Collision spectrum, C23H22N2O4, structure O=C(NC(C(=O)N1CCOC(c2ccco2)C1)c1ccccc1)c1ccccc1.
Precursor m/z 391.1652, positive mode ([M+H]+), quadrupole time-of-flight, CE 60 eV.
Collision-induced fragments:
strong (>30%): 77.0397 [C6H5+] 105.0342 [C7H5O+]
medium (5-30%): 109.0531 [C6H7NO+]
weak (<5%): 83.0501 [C5H7O+] 154.0871 [C8H12NO2+]
